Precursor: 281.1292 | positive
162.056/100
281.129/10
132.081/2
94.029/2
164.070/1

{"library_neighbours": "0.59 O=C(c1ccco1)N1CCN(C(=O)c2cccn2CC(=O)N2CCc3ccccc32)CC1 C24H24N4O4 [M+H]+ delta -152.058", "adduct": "[M+H]+", "neutral_mass": "280.1212", "formula": "C17H16N2O2", "precursor_ion": "C17H17N2O2+", "fragments": "162.056 C9H8NO2+", "smiles": "Cc1oc(-c2ccco2)nc1CN1CCc2ccccc21", "name": "1-{[2-(furan-2-yl)-5-methyl-1,3-oxazol-4-yl]methyl}-2,3-dihydro-1H-indole", "instrument": "Bruker timsTOF Pro 2", "collision_energy": "20 eV", "ccs": "168.0"}
